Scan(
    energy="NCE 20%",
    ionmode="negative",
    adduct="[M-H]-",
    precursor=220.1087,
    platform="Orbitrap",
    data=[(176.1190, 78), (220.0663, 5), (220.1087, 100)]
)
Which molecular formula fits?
C11H15N3O2
Fragment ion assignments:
176.1190 C10H14N3-
What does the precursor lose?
CO2 (carbon dioxide) to 176.1190
Q: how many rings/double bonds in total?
6
Resolved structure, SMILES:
CN1CCN(c2cc(C(=O)O)ccn2)CC1
